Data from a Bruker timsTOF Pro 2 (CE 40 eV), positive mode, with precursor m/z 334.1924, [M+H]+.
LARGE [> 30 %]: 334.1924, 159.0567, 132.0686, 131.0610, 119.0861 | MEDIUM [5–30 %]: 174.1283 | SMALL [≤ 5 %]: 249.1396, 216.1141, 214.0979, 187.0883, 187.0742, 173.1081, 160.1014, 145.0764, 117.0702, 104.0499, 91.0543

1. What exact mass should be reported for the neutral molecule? 333.1841
2. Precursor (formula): C21H24N3O+
3. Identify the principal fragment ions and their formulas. 132.0686 C8H8N2+; 131.0610 C8H7N2+; 119.0861 C9H11+
4. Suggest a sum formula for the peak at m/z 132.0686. C8H8N2+
5. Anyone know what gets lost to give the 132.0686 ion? C13H16NO
6. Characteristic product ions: 91.0543 = benzyl/tropylium
7. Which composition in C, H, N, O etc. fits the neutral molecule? C21H23N3O
8. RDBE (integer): 12
9. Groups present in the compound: amide, benzene ring, pyridine
10. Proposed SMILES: c1(C)cc(CN(C(=O)Cc2c[nH]c3ncccc23)C2CC2)ccc1C
11. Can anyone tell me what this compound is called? N-cyclopropyl-N-[(3,4-dimethylphenyl)methyl]-2-{1H-pyrrolo[2,3-b]pyridin-3-yl}acetamide
